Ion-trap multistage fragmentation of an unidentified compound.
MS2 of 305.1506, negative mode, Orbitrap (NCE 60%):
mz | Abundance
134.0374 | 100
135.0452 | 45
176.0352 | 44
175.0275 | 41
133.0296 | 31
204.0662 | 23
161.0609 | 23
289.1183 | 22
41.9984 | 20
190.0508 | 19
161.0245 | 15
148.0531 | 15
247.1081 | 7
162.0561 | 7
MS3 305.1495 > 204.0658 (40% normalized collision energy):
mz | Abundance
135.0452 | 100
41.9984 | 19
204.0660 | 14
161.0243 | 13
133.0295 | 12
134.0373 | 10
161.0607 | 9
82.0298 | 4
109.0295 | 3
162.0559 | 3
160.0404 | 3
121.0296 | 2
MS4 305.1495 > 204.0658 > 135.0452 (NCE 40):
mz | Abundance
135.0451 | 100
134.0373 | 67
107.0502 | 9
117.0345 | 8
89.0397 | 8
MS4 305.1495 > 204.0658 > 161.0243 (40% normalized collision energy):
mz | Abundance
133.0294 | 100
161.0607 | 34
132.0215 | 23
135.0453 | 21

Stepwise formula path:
C16H21N2O4- -(C5H11NO)-> C11H10NO3- -(C3H3NO)-> C8H7O2-
C16H21N2O4- -(C5H11NO)-> C11H10NO3- -(C2H5N)-> C9H5O3-
1. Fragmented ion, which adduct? [M-H]-
2. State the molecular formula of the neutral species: C16H22N2O4
3. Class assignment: Cinnamic acids and derivatives / Hydroxycinnamic acids and derivatives
4. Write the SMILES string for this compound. COc1cc(C=CC(=O)NCCCCNC(C)=O)ccc1O
